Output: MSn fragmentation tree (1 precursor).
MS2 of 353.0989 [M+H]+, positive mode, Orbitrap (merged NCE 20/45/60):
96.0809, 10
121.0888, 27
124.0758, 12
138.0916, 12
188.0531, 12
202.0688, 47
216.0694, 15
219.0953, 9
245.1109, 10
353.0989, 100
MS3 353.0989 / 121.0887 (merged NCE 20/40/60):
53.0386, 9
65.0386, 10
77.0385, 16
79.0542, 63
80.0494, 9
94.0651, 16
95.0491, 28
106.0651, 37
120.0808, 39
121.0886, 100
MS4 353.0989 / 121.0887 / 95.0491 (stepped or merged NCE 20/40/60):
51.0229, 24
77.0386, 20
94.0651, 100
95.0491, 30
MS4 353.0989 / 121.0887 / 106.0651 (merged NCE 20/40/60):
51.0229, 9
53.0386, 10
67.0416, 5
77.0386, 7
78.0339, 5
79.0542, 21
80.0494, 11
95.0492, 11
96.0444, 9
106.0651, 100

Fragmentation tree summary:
C16H21N2O3S2+, minus C8H10NO3S2 gives C8H11N+, minus CH3 gives C7H8N+
{"formula": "C16H20N2O3S2", "smiles": "O=S1(=O)CC(O)C(N2CCC(c3nc4ccccc4s3)CC2)C1"}
